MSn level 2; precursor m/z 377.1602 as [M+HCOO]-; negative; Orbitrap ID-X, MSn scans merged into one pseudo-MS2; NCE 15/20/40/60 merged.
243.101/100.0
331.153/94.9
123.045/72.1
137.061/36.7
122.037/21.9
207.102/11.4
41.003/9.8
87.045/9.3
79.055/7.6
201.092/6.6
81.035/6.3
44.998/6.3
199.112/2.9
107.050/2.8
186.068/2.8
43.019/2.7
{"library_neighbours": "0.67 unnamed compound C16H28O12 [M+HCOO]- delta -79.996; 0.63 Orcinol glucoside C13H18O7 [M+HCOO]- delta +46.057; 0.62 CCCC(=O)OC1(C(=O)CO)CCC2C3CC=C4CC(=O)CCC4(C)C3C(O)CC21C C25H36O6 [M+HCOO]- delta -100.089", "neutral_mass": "332.1624", "formula": "C19H24O5", "precursor_ion": "C20H25O7-", "fragments": "243.101 C15H15O3-; 207.102 C12H15O3-; 137.061 C8H9O2-; 123.045 C7H7O2-; 122.037 C7H6O2-; 87.045 C4H7O2-; 79.055 C6H7-; 41.003 C2HO-", "groups": "phenol; alcohol; benzene ring", "smiles": "Cc1cc(O)cc(Oc2cc(C)c(CC(O)C(C)(C)O)c(O)c2)c1", "name": "1-[2-hydroxy-4-(3-hydroxy-5-methylphenoxy)-6-methylphenyl]-3-methylbutane-2,3-diol"}
